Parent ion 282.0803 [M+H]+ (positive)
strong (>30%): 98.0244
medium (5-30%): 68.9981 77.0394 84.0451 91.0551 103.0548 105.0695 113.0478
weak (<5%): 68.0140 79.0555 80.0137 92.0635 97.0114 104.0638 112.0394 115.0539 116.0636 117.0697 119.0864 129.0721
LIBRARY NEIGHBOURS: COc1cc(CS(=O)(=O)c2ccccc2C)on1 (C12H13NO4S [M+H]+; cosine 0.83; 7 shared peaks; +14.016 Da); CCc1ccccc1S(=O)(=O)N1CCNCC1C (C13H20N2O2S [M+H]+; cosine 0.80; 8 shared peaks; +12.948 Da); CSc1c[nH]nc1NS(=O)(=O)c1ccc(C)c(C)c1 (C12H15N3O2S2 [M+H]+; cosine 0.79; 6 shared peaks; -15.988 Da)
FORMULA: C13H15NO4S
FRAGMENTS: 113.0478 C5H7NO2+; 105.0695 C8H9+; 103.0548 C8H7+; 98.0244 C4H4NO2+; 91.0551 C7H7+; 84.0451 C4H6NO+; 77.0394 C6H5+; 68.9981 C3HO2+
DIAGNOSTIC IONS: 77.0394 = phenyl
SMILES: COc1cc(CS(=O)(=O)c2ccc(C)c(C)c2)on1
INSTRUMENT: Bruker timsTOF Pro 2
COLLISION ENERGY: 60 eV
CCS: 166.8
